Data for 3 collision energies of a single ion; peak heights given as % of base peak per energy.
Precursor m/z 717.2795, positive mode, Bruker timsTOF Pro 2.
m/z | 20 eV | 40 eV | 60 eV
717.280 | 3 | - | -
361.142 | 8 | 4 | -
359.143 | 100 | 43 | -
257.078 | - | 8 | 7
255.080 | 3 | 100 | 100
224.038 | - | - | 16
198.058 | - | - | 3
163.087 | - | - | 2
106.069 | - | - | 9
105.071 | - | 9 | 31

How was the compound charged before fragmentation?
[2M+H]+
Exercise: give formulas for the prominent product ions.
224.038 C10H10NO3S+, 105.071 C8H9+
Elemental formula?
C19H22N2O3S
Any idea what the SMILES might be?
CC(c1ccccc1)N(C)C(=O)c1ccc(N2CCCS2(=O)=O)cc1
